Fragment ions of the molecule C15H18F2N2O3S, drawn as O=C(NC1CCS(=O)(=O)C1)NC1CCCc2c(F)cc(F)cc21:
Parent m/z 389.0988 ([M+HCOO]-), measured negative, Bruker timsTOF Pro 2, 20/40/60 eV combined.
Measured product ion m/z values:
(78.9851,11),
(134.0275,2),
(160.0561,5),
(208.0580,3),
(225.0845,49),
(343.0932,100)
